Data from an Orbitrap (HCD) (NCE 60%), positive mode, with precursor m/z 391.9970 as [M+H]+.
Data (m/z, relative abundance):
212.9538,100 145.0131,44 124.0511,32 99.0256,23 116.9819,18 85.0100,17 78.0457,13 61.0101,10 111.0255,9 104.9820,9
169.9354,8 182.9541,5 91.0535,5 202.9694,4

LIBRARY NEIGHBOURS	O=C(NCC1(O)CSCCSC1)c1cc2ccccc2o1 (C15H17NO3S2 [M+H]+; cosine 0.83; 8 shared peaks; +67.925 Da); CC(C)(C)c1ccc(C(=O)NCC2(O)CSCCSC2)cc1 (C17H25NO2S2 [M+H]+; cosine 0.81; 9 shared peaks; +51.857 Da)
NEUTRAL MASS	390.9911
FORMULA	C14H18BrNO3S2
SMILES	COc1ccc(Br)c(C(=O)NCC2(O)CSCCSC2)c1
